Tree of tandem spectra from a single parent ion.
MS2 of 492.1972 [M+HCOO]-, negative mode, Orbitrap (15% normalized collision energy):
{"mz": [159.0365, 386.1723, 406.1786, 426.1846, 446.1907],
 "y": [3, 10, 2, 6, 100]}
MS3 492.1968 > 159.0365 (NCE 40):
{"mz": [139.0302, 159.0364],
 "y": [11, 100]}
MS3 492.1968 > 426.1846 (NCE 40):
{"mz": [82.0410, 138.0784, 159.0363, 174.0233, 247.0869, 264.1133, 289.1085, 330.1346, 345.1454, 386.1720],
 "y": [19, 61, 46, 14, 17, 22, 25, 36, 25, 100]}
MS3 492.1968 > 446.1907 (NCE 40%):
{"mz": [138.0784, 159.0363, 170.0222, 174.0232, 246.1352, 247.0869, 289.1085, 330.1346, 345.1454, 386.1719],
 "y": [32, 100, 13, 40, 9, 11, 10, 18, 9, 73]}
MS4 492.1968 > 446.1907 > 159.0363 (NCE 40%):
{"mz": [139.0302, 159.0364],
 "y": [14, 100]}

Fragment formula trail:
C22H25F3N7O3- -(C13H21F2N5O3)-> C9H4FN2-
C22H25F3N7O3- -(CH3FO2)-> C21H22F2N7O-
C22H25F3N7O3- -(CH2O2)-> C21H23F3N7O- -(C12H19F2N5O)-> C9H4FN2-
Q: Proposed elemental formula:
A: C21H24F3N7O
Q: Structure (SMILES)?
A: CNc1nc(C)nc(NC2CCCC(C(=O)NCc3ccc(C#N)cc3C(F)(F)F)C2)n1
